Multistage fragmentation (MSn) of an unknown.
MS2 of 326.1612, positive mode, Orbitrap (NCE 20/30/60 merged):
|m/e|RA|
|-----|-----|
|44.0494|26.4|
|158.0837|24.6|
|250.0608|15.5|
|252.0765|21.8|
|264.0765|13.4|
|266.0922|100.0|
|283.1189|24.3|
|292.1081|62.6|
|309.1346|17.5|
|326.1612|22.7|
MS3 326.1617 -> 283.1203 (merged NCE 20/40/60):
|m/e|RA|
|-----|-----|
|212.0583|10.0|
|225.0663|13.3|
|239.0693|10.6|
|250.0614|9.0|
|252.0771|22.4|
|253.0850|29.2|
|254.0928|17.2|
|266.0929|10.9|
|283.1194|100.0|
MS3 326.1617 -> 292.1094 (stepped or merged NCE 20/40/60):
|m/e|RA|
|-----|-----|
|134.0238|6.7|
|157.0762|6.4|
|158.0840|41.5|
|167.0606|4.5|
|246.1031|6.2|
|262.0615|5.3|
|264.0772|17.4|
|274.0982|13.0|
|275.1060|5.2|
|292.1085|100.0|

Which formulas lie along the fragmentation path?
C17H20N5O2+ -(C2H5N)-> C15H15N4O2+
C17H20N5O2+ -(H6N2)-> C17H14N3O2+
Adduct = [M+H]+
Formula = C17H19N5O2
Name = Pixantrone
Smiles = NCCNc1ccc(NCCN)c2c1C(=O)c1ccncc1C2=O
